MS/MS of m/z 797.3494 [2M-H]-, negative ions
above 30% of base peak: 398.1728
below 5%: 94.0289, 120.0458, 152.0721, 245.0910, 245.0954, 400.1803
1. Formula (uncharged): C21H25N3O5
2. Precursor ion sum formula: C42H49N6O10-
3. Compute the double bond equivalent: 11
4. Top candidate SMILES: COCCn1cc(C(=O)Nc2cccc(C(=O)N3CCOCC3)c2C)ccc1=O
5. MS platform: Bruker timsTOF Pro 2
6. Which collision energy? 60 eV
7. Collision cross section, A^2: 278.3
